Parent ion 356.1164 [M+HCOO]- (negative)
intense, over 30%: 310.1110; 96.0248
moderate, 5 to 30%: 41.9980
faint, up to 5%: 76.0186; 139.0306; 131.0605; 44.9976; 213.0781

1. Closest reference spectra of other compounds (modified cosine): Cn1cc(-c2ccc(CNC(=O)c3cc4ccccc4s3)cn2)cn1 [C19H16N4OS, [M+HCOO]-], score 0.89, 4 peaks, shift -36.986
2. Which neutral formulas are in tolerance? C16H14FN5O (-0.1 ppm), C12H19F2NO6 (+0.5 ppm), C8H16ClF2N9 (-1.1 ppm), C18H18ClN3 (-2.3 ppm); 17 CHNOPSFCl formulas within 5 ppm
3. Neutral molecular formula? C16H14FN5O
4. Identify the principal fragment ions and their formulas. 310.1110 C16H13FN5O-; 96.0248 C5H3FN-; 76.0186 C5H2N-; 41.9980 CNO-
5. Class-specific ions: 41.9980 = cyanate
6. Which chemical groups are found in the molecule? amide; pyridine; pyrazole; aryl fluoride
7. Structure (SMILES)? Cn1cc(-c2ncccc2CNC(=O)c2cncc(F)c2)cn1
8. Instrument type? Orbitrap ID-X
9. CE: merged NCE 15/20/60
